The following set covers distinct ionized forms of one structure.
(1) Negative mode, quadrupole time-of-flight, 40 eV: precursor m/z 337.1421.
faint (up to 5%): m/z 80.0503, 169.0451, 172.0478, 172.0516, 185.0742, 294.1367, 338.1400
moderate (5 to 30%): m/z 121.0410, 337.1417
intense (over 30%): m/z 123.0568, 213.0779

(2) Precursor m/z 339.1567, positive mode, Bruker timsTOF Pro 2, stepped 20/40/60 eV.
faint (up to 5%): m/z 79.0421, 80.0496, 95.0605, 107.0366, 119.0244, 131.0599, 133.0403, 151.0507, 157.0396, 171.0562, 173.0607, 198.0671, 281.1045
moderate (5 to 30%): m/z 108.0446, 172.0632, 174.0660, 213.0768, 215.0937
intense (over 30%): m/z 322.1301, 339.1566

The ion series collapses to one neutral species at 338.1494 from 337.1421 as [M-H]-, 338.1494 from 339.1567 as [M+H]+.
Q: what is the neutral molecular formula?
C17H18N6O2
Annotate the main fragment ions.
from the [M-H]- precursor, 213.0779 C11H9N4O-; 123.0568 C6H7N2O-; 121.0410 C6H5N2O-
Structure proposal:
Cc1cc(C)n(-c2ccc(NC(=O)c3cc(C(N)=O)cn3C)cn2)n1
